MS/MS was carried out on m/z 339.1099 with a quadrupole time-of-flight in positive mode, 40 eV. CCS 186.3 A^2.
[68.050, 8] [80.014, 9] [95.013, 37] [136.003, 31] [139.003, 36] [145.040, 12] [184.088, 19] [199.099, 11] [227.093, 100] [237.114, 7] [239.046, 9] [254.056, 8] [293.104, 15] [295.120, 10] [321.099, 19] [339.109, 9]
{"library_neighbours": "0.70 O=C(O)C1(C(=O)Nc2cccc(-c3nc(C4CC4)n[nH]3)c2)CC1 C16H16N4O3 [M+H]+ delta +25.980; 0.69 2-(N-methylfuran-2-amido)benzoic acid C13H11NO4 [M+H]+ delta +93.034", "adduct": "[M+H]+", "formula": "C17H14N4O4", "smiles": "O=C(O)c1ccc(C(=O)Nc2cccc(-c3nc(C4CC4)n[nH]3)c2)o1"}
